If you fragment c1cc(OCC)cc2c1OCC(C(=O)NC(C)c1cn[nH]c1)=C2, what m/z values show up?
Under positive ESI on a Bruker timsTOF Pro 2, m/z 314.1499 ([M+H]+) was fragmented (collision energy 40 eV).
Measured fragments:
0-5%	203.0661,78.0349
5-30%	203.0718,175.0755,131.0486,68.0504
30-100%	147.0449,95.0606
CCS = 193.0
